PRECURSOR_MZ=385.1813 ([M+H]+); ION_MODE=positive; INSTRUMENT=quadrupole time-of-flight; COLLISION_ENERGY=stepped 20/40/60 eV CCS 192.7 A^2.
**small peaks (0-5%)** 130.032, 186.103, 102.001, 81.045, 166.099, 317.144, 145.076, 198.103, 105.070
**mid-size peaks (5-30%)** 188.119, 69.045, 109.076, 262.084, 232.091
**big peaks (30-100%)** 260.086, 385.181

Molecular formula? C19H24N6OS. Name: 2-{[4-(2,5-dimethylphenyl)-5-methyl-4H-1,2,4-triazol-3-yl]sulfanyl}-N-[3-(1H-pyrazol-1-yl)propyl]acetamide. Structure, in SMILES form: O=C(CSc1nnc(C)n1-c1cc(C)ccc1C)NCCCn1cccn1.
